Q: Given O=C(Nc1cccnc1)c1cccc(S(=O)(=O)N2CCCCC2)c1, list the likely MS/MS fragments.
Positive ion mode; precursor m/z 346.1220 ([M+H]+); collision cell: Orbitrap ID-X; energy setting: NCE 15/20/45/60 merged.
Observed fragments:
56.049|6 [C3H6N+]  70.065|3 [C4H8N+]  84.081|85 [C5H10N+]  85.088|4 [C5H11N+]  96.044|12  105.033|8 [C7H5O+]  121.028|3  121.040|2 [C6H5N2O+]  169.076|2 [C11H9N2+]  170.060|8  197.071|2 [C12H9N2O+]  198.079|35 [C12H10N2O+]  230.069|2  346.122|100 [C17H20N3O3S+]
